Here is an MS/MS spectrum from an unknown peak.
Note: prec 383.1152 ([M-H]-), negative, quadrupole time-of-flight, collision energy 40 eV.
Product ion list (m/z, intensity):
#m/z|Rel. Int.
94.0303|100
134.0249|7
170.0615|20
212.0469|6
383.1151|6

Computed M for [M-H]-: 383.1152 + 1.0073 = 384.1225
Of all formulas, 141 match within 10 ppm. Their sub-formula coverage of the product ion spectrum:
C22H16N4O3 +0.6 ppm, 100%
C16H30Cl2N2S2 -0.7 ppm, 100%
C15H16N10OS -1.2 ppm, 100%
C11H22Cl2F4N6 +1.5 ppm, 100%
C12H14F2N10O3 +1.7 ppm, 100%
Equal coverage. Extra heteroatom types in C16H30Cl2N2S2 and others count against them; C22H16N4O3 stands (+0.6 ppm, RDBE 17).
Annotated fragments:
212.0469 C11H6N3O2-, loss of C11H9NO
170.0615 C11H8NO-, loss of C11H7N3O2
134.0249 C7H4NO2-, loss of C15H11N3O
94.0303 C5H4NO-, loss of C17H11N3O2
Give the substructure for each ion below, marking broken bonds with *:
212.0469 *C(=O)Nc1ccc(Oc2ncccn2)cc1
170.0615 *c1cccc(Oc2ccncc2)c1
94.0303 *Oc1ccncc1
Final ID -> O=C(Nc1ccc(Oc2ncccn2)cc1)c1cccc(Oc2ccncc2)c1 | C22H16N4O3
